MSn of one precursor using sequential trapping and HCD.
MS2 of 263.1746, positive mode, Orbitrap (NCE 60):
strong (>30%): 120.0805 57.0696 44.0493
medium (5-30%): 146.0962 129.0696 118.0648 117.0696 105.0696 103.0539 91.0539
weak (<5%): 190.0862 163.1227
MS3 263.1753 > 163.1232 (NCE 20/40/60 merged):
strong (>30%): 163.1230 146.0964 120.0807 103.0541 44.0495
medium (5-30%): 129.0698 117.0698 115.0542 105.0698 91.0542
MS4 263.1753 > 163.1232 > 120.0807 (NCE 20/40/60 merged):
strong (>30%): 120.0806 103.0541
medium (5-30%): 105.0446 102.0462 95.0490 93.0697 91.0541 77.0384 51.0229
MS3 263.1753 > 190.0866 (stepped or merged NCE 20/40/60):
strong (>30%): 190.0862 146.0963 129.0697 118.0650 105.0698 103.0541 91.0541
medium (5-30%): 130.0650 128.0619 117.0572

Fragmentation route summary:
C15H23N2O2+ -(C5H8O2)-> C10H15N2+ -(C2H5N)-> C8H10N+
C15H23N2O2+ -(C4H11N)-> C11H12NO2+
Adduct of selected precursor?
[M+H]+
Elemental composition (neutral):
C15H22N2O2
Structure, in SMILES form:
CC(C)(C)OC(=O)N1CCNC(c2ccccc2)C1
